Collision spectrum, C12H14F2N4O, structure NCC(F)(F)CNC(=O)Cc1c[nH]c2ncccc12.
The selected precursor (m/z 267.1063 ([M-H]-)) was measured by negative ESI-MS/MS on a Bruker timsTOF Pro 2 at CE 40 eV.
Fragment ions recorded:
BEGIN PEAKS
143.061/0.114 [C9H7N2-]
131.062/1.000 [C8H7N2-]
129.047/0.416 [C5H6FN2O-]
129.043/0.166
117.047/0.114 [C4H6FN2O-]
END PEAKS
CCS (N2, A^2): 156.4
